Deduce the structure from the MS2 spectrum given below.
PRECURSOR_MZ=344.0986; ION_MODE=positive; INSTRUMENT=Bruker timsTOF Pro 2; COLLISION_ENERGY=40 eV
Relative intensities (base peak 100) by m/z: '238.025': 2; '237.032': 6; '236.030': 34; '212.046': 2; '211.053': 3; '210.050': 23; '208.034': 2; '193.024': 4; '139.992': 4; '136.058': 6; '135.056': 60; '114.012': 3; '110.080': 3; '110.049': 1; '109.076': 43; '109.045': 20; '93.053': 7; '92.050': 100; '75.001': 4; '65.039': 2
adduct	[M+H]+
formula	C16H14FN5OS
smiles	O=C(NCc1ccccn1)Nc1nnc(Cc2ccc(F)cc2)s1
